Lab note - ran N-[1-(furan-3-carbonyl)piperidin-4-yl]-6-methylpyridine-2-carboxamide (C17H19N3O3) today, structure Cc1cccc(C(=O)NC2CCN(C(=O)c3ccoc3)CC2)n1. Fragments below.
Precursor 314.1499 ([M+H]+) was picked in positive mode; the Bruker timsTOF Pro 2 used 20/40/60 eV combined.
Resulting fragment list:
> 30 %: m/z 95.0134 [C5H3O2+], 178.0867 [C10H12NO2+], 314.1503 [C17H20N3O3+]
5–30 %: m/z 92.0499 [C6H6N+]
≤ 5 %: m/z 84.0813 [C5H10N+], 109.0762 [C6H9N2+], 124.0399 [C6H6NO2+]
CCS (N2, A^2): 171.0
